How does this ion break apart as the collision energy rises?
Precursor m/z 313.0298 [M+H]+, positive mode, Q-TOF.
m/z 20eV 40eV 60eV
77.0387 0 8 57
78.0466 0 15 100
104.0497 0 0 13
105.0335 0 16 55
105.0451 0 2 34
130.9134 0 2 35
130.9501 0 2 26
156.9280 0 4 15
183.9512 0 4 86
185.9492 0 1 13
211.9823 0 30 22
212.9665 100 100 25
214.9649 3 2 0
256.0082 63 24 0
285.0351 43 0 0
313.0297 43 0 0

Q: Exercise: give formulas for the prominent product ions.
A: 285.0351 C10H14BrN4O+; 256.0082 C9H11BrN3O+; 212.9665 C7H6BrN2O+; 211.9823 C7H7BrN3+; 183.9512 C5H3BrN3+; 105.0451 C6H5N2+
Q: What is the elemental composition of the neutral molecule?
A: C11H13BrN4O2
Q: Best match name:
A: 4-(4-bromo-3-cyclopropyl-1H-pyrazole-5-carbonyl)piperazin-2-one
Q: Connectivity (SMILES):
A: C1CC1c1n[nH]c(C(=O)N2CCNC(=O)C2)c1Br
